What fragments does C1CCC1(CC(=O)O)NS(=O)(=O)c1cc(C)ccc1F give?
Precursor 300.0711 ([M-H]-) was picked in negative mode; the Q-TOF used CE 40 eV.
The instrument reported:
strong (>30%): 188.018 168.012 124.057
medium (5-30%): 77.965
weak (<5%): 236.074 207.036 109.045 104.050
CCS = 163.1
